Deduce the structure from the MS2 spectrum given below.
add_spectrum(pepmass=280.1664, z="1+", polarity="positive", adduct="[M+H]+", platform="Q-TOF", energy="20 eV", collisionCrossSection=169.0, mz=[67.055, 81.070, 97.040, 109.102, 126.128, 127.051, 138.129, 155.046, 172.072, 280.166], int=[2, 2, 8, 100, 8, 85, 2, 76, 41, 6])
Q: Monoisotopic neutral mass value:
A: 279.1583
Q: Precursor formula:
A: C14H22N3O3+
Q: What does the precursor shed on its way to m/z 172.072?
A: C8H12
Q: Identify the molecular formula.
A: C14H21N3O3
Q: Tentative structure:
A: Cc1noc(COCC(=O)NC2CC23CCCCC3)n1
